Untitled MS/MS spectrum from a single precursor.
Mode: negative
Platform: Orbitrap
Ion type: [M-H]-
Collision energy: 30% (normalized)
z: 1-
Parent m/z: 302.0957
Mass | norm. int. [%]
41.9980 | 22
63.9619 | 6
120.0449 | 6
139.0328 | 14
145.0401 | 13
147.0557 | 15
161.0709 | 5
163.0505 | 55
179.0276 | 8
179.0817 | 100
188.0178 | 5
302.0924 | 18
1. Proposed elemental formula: C15H17N3O2S
2. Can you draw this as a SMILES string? COc1ccccc1NCC(=O)NN=Cc1sccc1C
